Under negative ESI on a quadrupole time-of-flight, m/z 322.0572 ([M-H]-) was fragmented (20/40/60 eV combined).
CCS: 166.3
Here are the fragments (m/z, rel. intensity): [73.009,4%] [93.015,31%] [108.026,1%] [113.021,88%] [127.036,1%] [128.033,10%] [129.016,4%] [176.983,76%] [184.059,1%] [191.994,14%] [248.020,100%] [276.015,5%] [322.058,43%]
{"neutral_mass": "323.0639", "precursor_ion": "C12H14F2NO5S-", "fragments": "276.015 C10H8F2NO4S-, 248.020 C9H8F2NO3S-, 113.021 C6H3F2-", "neutral_losses": "C2H6O (ethanol) to 276.015, C3H6O2 (C3H6O2 (methyl acetate or propionic acid)) to 248.020", "formula": "C12H15F2NO5S", "rdbe": "5", "groups": "ester, alcohol, sulfonamide, benzene ring, aryl fluoride", "name": "ethyl 3-(3,5-difluorobenzenesulfonamido)-2-hydroxy-2-methylpropanoate", "smiles": "CCOC(=O)C(C)(O)CNS(=O)(=O)c1cc(F)cc(F)c1"}
